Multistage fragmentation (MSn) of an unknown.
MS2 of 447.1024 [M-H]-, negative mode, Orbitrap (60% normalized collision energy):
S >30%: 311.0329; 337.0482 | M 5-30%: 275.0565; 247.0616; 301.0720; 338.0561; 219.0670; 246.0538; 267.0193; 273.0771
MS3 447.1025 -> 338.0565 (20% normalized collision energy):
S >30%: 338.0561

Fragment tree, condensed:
C24H17ClFN4O2- -(C7H6F)-> C17H11ClN4O2-
1. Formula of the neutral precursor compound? C24H18ClFN4O2
2. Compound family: Diazanaphthalenes / Benzodiazines
3. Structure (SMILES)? n1cnc2ccc(NC(=O)C=C)cc2c1Nc1ccc(OCc2cccc(F)c2)c(Cl)c1
4. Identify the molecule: Allitinib
